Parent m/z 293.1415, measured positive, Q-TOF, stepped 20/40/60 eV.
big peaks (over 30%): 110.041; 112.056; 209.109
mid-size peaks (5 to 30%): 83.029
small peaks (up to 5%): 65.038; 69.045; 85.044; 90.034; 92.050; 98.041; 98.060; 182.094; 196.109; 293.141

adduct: [M+H]+
fragments: 209.109 C11H14FN2O+, 112.056 C6H7FN+, 110.041 C6H5FN+, 92.050 C6H6N+, 90.034 C6H4N+
formula: C14H17FN4O2
groups: tertiary amine, pyridine, morpholine, aryl fluoride
smiles: C1(C)OCCN(Cc2cncc(F)c2)C1c1nc(C)no1
name: (2R,3S)-4-[(5-fluoropyridin-3-yl)methyl]-2-methyl-3-(3-methyl-1,2,4-oxadiazol-5-yl)morpholine
